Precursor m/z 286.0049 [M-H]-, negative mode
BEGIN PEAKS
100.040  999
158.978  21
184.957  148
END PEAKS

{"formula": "C12H11Cl2NO3", "precursor_ion": "C12H10Cl2NO3-", "fragments": "184.957 C8H3Cl2O-, 100.040 C4H6NO2-", "rdbe": "7", "smiles": "O=C(Cc1cc(Cl)ccc1Cl)NC1(C(=O)O)CC1", "name": "1-[2-(2,5-dichlorophenyl)acetamido]cyclopropane-1-carboxylic acid", "instrument": "Bruker timsTOF Pro 2", "collision_energy": "40 eV", "ccs": "232.0"}
